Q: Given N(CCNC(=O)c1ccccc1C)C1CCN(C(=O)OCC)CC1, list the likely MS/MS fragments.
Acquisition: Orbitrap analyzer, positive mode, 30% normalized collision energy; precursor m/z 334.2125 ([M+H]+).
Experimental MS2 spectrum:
strong (>30%): 162.0915 [C10H12NO+]
medium (5-30%): 119.0490 [C8H7O+] 128.0705 [C6H10NO2+]
weak (<5%): 84.0806 [C5H10N+] 156.1020 [C8H14NO2+] 334.2144
